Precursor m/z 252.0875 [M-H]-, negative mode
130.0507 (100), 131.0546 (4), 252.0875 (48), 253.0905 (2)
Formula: C12H15NO5
Fragments: 130.0507 C5H8NO3-
Rdbe: 6
Smiles: O=C(O)C1CN(C(=O)CCc2ccco2)CCO1
Instrument: Bruker timsTOF Pro 2
Collision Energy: 20 eV
Ccs: 168.5
